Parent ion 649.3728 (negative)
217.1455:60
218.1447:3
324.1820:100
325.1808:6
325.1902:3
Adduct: [2M-H]-
Formula: C18H23N5O
Fragments: 324.1820 C18H22N5O-; 217.1455 C12H17N4-
Groups: amide, pyrrolidine
Smiles: Cc1c[nH]cc1C(=O)N1CC(c2nc(C3CC3)n[nH]2)C(C2CC2)C1
Instrument: Bruker timsTOF Pro 2
Collision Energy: 40 eV
Ccs: 263.4
